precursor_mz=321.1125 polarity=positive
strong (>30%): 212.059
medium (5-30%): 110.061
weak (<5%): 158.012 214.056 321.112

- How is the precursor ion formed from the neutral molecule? [M+H]+
- Neutral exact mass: 320.1040
- Which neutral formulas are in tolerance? C15H17ClN4O2 (+3.8 ppm), C14H17N4O3P (+4.4 ppm), C13H13FN6O3 (+6.0 ppm), C13H21O7P (+8.5 ppm); 67 CHNOPSFCl formulas within 10 ppm
- Which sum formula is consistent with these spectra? C15H17ClN4O2
- Annotated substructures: pyridine; piperidine; aryl chloride
- Enter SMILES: Cc1cccc(OC2CCN(c3cn[nH]c(=O)c3Cl)CC2)n1
- Title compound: 4-chloro-5-{4-[(6-methylpyridin-2-yl)oxy]piperidin-1-yl}-2,3-dihydropyridazin-3-one
- Which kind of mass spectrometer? Bruker timsTOF Pro 2
- Which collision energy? 20 eV
- CCS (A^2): 170.4
